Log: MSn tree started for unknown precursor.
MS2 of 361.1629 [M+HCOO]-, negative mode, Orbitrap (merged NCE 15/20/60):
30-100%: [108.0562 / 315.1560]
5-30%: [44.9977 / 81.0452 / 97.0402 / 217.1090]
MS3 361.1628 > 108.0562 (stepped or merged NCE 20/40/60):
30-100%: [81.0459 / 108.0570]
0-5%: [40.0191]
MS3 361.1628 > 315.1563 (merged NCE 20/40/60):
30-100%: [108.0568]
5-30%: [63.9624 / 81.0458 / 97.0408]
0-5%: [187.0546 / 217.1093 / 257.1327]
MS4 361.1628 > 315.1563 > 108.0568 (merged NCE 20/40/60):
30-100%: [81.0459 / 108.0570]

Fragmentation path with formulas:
C16H21N6O4- -(C11H15N3O4)-> C5H6N3-
C16H21N6O4- -(CH2O2)-> C15H19N6O2- -(C10H13N3O2)-> C5H6N3-
Elemental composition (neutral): C15H20N6O2
What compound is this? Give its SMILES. Cc1ncc(NC(=O)NC2CCCC2Oc2cnn(C)c2)cn1
